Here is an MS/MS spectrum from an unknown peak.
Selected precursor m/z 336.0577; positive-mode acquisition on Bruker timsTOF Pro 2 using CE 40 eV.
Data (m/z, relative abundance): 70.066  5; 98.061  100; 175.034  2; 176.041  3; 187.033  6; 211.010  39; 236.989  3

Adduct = [M+H]+
Neutral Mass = 335.0495
Precursor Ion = C15H15ClN3O2S+
Fragments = 211.010 C9H8ClN2S+; 187.033 C10H7N2S+; 98.061 C5H8NO+
Formula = C15H14ClN3O2S
Rdbe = 10
Groups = amide, lactam, pyridine, thiophene, aryl chloride
Smiles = O=C(CN1CCCC1=O)Nc1cccnc1-c1ccc(Cl)s1
